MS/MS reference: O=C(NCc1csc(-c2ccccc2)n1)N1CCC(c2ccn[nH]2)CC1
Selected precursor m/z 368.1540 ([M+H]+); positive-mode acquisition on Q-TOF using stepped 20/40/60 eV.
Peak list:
mz,intensity,formula
70.996,8,
81.045,10,C4H5N2+
95.062,5,
104.050,10,C7H6N+
107.061,4,C6H7N2+
135.092,24,C8H11N2+
150.103,11,C8H12N3+
152.119,100,C8H14N3+
174.038,99,C10H8NS+
178.098,15,C9H12N3O+
217.043,69,C11H9N2OS+
368.154,12,C19H22N5OS+
CCS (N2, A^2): 191.5
